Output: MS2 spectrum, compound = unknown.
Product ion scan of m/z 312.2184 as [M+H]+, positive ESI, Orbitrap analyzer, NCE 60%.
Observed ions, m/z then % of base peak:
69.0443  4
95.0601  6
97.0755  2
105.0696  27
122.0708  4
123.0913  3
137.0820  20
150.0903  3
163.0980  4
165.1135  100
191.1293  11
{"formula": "C18H25N5", "smiles": "c1cnc(N2CCN(CCc3ccccc3)CC2)nc1NCC", "name": "N-ethyl-2-[4-(2-phenylethyl)piperazin-1-yl]pyrimidin-4-amine"}
